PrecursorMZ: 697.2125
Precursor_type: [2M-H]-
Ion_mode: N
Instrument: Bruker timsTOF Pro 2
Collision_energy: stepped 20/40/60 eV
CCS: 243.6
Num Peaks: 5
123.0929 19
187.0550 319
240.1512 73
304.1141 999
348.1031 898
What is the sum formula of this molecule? C16H19N3O4S. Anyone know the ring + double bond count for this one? 9. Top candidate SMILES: CC(C)Cn1cnc(S(=O)(=O)N2CCc3cccc(C(=O)O)c32)c1.
